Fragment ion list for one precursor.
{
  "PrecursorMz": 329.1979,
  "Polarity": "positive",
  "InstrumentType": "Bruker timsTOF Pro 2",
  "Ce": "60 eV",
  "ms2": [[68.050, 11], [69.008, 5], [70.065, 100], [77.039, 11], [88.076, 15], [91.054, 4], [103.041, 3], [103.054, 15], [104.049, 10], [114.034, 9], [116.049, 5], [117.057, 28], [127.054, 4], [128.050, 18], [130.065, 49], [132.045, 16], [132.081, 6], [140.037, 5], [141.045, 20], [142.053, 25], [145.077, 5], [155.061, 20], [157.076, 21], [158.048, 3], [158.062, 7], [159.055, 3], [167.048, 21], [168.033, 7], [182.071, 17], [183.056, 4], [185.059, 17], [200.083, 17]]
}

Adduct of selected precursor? [M+H]+. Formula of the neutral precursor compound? C18H24N4O2. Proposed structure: CC(C)OC1CCN(C(=O)Nc2nn(C)cc2-c2ccccc2)C1.
